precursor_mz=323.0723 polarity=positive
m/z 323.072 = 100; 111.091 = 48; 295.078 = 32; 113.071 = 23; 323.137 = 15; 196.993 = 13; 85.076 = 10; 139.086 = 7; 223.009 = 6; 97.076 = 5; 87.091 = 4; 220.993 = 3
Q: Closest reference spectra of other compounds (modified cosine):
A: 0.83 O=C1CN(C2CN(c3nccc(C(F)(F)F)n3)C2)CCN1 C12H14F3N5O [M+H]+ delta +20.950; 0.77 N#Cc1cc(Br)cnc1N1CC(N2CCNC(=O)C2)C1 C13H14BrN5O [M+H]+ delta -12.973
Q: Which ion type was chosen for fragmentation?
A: [M+H]+
Q: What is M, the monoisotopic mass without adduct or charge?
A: 322.0655
Q: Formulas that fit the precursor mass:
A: C14H15ClN4OS (-1.5 ppm), C13H19ClO5S (+2.6 ppm), C10H21F2O3PS2 (+3.9 ppm); 47 CHNOPSFCl formulas within 5 ppm
Q: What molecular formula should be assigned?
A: C14H15ClN4OS
Q: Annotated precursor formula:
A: C14H16ClN4OS+
Q: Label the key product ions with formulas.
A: 295.078 C13H16ClN4S+; 196.993 C8H6ClN2S+; 113.071 C5H9N2O+; 111.091 C6H11N2+; 85.076 C4H9N2+
Q: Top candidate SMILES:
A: O=C1CN(C2CN(c3nc4c(Cl)cccc4s3)C2)CCN1
Q: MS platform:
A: Orbitrap ID-X
Q: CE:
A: 20% (normalized)
